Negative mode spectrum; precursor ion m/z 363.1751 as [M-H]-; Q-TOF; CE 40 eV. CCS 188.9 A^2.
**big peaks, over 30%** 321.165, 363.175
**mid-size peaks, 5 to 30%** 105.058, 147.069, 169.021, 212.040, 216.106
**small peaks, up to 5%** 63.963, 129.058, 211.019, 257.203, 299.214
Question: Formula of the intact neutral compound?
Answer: C19H28N2O3S
Question: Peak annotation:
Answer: 321.165 C17H25N2O2S-; 216.106 C10H18NO2S-; 212.040 C9H10NO3S-; 169.021 C7H7NO2S-; 147.069 C9H9NO-; 105.058 C7H7N-
Question: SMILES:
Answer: CC(=O)Nc1cc(S(=O)(=O)NC2C3(C)CCC(C3)C2(C)C)ccc1C
